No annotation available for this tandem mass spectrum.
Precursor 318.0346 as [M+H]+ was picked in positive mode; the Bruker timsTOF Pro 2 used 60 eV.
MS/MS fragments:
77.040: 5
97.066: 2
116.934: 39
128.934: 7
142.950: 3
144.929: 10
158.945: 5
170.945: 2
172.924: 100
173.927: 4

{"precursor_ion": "C12H17BrNO4+", "fragments": "172.924 C5H2BrO2+, 144.929 C4H2BrO+, 128.934 C4H2Br+, 116.934 C3H2Br+, 77.040 C6H5+", "formula": "C12H16BrNO4", "smiles": "COCC(NC(=O)c1occc1Br)C1CCCO1", "name": "3-bromo-N-[2-methoxy-1-(oxolan-2-yl)ethyl]furan-2-carboxamide"}
